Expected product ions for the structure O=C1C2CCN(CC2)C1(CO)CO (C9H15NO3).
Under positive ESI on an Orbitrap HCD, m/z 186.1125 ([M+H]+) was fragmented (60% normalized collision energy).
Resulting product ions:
TALL, > 30 %: 138.0914 | MEDIUM, 5–30 %: 55.0541; 82.0649; 84.0806; 96.0806; 108.0807; 110.0599; 110.0963; 120.0807; 128.0706; 156.1021
